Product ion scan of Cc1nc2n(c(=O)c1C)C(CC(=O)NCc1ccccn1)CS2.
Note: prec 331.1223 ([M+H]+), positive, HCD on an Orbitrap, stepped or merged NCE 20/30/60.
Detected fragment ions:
331.121 (0.45) (C16H19N4O2S+)
223.054 (1.00) (C10H11N2O2S+)
195.059 (0.31) (C9H11N2OS+)
175.086 (0.58) (C10H11N2O+)
160.099 (0.26) (C10H12N2+)
136.075 (0.32)
132.068 (0.58) (C8H8N2+)
110.060 (0.32)
